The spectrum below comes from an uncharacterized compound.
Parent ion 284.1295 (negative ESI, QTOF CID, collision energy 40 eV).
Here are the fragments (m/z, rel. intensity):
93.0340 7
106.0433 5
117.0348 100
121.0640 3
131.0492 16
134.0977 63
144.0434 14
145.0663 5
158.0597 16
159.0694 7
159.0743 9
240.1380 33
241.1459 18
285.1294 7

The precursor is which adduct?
[M-H]-
So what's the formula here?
C17H19NO3
Proposed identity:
(3aS,6aR)-2-[(1-benzofuran-2-yl)methyl]-octahydrocyclopenta[c]pyrrole-3a-carboxylic acid
SMILES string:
O=C(O)C12CCCC1CN(Cc1cc3ccccc3o1)C2
